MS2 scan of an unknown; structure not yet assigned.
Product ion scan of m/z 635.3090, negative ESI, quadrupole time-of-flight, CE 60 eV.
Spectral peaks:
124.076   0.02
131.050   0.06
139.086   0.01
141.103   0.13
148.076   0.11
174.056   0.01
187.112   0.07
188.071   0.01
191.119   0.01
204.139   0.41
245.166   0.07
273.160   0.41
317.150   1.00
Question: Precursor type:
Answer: [2M-H]-
Question: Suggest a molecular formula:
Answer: C17H22N2O4
Question: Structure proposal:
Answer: CC(C)C1C(=O)NCCN1C(=O)CCc1ccc(C(=O)O)cc1
Question: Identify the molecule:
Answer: 4-{3-oxo-3-[3-oxo-2-(propan-2-yl)piperazin-1-yl]propyl}benzoic acid
